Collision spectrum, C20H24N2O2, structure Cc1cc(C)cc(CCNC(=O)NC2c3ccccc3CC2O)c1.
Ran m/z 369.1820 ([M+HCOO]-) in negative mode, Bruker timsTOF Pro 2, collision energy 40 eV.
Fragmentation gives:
• 128.052 → 3 "C9H6N-";
• 130.066 → 100 "C9H8N-";
• 148.076 → 19 "C9H10NO-";
• 305.165 → 29 "C20H21N2O-"
Collision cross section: 193.3
